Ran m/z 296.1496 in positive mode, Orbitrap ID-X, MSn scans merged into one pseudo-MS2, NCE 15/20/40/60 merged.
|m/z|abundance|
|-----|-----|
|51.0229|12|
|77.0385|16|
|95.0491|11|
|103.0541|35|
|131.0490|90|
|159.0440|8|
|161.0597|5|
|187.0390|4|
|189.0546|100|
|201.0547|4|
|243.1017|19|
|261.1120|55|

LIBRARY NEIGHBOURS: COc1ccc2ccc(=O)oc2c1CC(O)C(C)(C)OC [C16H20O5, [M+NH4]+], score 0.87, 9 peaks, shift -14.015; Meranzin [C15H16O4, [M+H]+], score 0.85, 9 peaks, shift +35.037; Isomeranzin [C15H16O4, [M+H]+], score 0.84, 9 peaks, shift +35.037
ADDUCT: [M+NH4]+
CANDIDATE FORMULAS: C8H18N6O3S (-1.2 ppm), C15H18O5 (+1.3 ppm), C8H15F5N4O (-3.0 ppm), C8H16ClFN8 (-4.6 ppm); 12 CHNOPSFCl formulas within 5 ppm
FORMULA: C15H18O5
PRECURSOR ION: C15H22NO5+
CLASS: Coumarins and derivatives
NP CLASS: Shikimates and Phenylpropanoids; Coumarins
GROUPS: alcohol; methoxy; benzene ring
SMILES: COc1ccc2ccc(=O)oc2c1CC(O)C(C)(C)O
NAME: Meranzin
MAIN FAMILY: Rutaceae
